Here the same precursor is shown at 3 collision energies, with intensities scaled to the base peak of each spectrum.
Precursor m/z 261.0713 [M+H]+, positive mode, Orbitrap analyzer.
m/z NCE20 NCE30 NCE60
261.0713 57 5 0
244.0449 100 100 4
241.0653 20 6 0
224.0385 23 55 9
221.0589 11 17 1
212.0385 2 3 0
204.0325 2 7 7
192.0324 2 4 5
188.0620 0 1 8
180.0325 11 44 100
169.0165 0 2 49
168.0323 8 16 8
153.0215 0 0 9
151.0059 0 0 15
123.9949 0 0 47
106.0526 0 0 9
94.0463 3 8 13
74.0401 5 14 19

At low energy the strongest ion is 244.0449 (C10H9ClF2N3+), but at high energy 180.0325 (C8H7ClN3+) outgrows it.
{"fragments": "244.0449 C10H9ClF2N3+; 241.0653 C10H11ClFN4+; 224.0385 C10H8ClFN3+; 221.0589 C10H10ClN4+; 180.0325 C8H7ClN3+; 168.0323 C7H7ClN3+; 151.0059 C7H4ClN2+; 123.9949 C6H3ClN+", "formula": "C10H11ClF2N4", "smiles": "Cc1nc(NCC(F)(F)CN)c(Cl)cc1C#N"}
